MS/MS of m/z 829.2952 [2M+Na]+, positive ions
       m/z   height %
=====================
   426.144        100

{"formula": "C23H21N3O4", "instrument": "Bruker timsTOF Pro 2", "collision_energy": "60 eV", "ccs": "282.6"}
